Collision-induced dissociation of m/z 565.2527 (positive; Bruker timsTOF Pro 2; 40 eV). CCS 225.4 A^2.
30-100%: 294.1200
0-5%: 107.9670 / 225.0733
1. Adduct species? [2M+Na]+
2. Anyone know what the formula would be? C15H17N3O2
